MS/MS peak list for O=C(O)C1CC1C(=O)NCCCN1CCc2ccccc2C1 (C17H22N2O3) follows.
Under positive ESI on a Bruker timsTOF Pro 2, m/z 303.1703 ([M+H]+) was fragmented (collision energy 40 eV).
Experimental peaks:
	85.0284 <0.08> (C4H5O2+)
	95.0128 <0.03> (C5H3O2+)
	96.0447 <0.03> (C5H6NO+)
	113.0236 <1.00> (C5H5O3+)
	124.0399 <0.07> (C6H6NO2+)
	124.0762 <0.16> (C7H10NO+)
	134.0967 <0.03> (C9H12N+)
	142.0502 <0.12> (C6H8NO3+)
	146.0963 <0.04> (C10H12N+)
	152.0712 <0.07> (C8H10NO2+)
	170.0817 <0.57> (C8H12NO3+)
	174.1286 <0.02> (C12H16N+)
CCS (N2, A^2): 173.2
